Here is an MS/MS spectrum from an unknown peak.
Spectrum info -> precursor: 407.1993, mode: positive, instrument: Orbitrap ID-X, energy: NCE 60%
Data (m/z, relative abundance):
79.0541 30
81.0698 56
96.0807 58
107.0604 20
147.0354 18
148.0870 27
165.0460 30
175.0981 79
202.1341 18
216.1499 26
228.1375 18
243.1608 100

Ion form [M+H]+; neutral M computed as 407.1993 - 1.0073 = 406.1920.
Mass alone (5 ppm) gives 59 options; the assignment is C22H23FN6O, error +0.7 ppm, RDBE 14.
Going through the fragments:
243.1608 C14H19N4+, loss of C8H5FN2O
175.0981 C9H11N4+, loss of C13H13FN2O
165.0460 C8H6FN2O+, loss of C14H18N4
96.0807 C6H10N+, loss of C16H14FN5O
81.0698 C6H9+, loss of C16H15FN6O
Suggested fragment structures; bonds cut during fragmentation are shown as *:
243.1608 *CC1CCN(c2cc(C)nc3cc(C)nn23)CC1
165.0460 *n1cnc2cc(F)ccc2c1=O
96.0807 *CC1CCN(*)CC1
Taken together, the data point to n1c(C)cc(N2CCC(Cn3cnc4cc(F)ccc4c3=O)CC2)n2nc(C)cc12 (C22H23FN6O).
